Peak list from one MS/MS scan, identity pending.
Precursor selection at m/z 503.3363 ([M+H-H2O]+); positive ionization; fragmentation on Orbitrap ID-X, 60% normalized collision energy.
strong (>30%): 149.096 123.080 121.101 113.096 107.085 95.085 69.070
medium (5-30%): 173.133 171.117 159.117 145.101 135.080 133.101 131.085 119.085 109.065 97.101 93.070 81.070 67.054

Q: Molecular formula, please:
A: C30H48O7
Q: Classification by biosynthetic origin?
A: Terpenoids / Triterpenoids
Q: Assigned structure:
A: CC(C)(O)CCC(=O)C(C)(O)C1C(O)CC2(C)C3CC=C4C(CC(O)C(O)C4(C)C)C3(C)C(=O)CC12C
Q: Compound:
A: Cucurbitacin IIb
Q: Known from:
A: Hemsleya pengxianensis, Hemsleya macrosperma, Hemsleya graciliflora, Hemsleya dolichocarpa and others
